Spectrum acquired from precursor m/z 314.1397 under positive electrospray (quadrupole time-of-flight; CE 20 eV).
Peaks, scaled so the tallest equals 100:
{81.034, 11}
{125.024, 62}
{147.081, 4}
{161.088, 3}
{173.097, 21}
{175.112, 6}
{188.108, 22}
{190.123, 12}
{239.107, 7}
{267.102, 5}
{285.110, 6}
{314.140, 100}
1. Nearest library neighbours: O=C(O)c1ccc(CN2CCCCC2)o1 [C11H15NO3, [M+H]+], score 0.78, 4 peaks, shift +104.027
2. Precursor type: [M+H]+
3. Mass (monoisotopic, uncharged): 313.1314
4. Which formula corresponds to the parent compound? C18H19NO4
5. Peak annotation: 285.110 C17H17O4+; 239.107 C16H15O2+; 190.123 C12H16NO+; 188.108 C12H14NO+; 175.112 C12H15O+; 173.097 C12H13O+; 125.024 C6H5O3+; 81.034 C5H5O+
6. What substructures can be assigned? carboxylic acid, methoxy, tertiary amine, benzene ring, furan
7. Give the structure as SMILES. C1CC12CN(Cc1ccc(C(=O)O)o1)Cc1ccc(OC)cc12
